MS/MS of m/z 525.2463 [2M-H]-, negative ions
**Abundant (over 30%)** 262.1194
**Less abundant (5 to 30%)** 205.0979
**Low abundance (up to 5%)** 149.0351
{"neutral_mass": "263.1270", "formula": "C13H17N3O3", "smiles": "CNC(=O)C1CCCN(C(=O)c2ccc(O)nc2)C1", "instrument": "Bruker timsTOF Pro 2", "collision_energy": "stepped 20/40/60 eV", "ccs": "228.9"}
